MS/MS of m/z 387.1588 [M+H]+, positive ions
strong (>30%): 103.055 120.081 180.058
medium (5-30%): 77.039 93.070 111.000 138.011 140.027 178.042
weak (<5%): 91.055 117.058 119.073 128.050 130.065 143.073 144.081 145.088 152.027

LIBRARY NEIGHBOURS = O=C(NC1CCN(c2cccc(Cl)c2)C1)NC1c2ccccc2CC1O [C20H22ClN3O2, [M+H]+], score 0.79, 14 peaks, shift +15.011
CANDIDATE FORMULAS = C20H23ClN4O2 (+1.5 ppm), C17H24ClFN4O3 (-1.5 ppm), C19H23N4O3P (+1.9 ppm), C16H29F2O4PS (+6.0 ppm), C20H22N2O6 (+9.7 ppm); 111 CHNOPSFCl formulas within 10 ppm
FORMULA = C20H23ClN4O2
FRAGMENTS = 180.058 C10H11ClN+; 138.011 C7H5ClN+; 120.081 C8H10N+; 111.000 C6H4Cl+; 103.055 C8H7+
RDBE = 11
SMILES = NC(=O)NC(Cc1ccccc1)C(=O)NC1CCN(c2ccc(Cl)cc2)C1
INSTRUMENT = Bruker timsTOF Pro 2
COLLISION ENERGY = 60 eV
CCS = 195.1
